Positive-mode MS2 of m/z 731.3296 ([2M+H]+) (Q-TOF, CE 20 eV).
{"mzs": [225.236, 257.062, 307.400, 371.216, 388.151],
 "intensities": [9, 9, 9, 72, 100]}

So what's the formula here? C22H23NO4
Annotated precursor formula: C44H47N2O8+
Notes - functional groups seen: amide; phenol; benzene ring; furan
SMILES: Cc1ccc(C)c(OCC(=O)N(Cc2ccc(O)cc2)Cc2ccco2)c1
